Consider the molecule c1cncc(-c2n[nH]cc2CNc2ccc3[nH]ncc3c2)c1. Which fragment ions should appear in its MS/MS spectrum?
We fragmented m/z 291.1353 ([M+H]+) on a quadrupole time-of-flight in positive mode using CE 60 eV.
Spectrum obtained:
Dominant (above 30% of base peak) | 77.0393; 79.0421; 107.0609; 118.0528; 130.0644; 131.0609; 158.0717
Intermediate (5-30%) | 80.0498; 90.0345; 103.0546; 104.0504; 105.0452; 117.0455; 133.0641; 134.0715; 157.0635
